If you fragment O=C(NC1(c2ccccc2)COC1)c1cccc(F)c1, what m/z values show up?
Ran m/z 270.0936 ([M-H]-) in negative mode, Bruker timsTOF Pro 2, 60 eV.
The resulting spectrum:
75.024 100
95.031 80
134.042 6
